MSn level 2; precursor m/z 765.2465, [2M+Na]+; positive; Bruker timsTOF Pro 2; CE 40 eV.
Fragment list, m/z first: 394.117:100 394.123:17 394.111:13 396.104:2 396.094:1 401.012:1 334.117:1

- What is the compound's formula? C17H20F3N3OS
- Interpreted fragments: 394.117 C17H20F3N3NaOS+
- Structure, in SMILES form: CC1CC(N)CCN1C(=O)CCc1nc2cc(C(F)(F)F)ccc2s1
